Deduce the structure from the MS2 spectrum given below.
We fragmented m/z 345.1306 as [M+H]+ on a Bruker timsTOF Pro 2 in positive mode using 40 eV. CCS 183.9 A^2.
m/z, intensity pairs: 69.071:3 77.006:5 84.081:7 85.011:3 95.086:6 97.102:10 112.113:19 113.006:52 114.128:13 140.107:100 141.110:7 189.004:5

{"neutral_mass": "344.1228", "precursor_ion": "C15H25N2O3S2+", "formula": "C15H24N2O3S2", "smiles": "C1CCC(C)N(C(=O)NCc2ccc(S(=O)(=O)CC)s2)CC1"}
